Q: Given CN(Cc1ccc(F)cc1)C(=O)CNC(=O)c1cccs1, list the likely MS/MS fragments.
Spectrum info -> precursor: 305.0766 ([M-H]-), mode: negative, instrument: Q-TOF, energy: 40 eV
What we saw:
# large (above 30% of base peak)
82.9965 [C4H3S-], 112.0265
# medium (5-30%)
95.0301 [C6H4F-], 95.0323
# small (below 5%)
112.0293 [C4H4N2O2-]
Ion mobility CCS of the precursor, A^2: 168.1
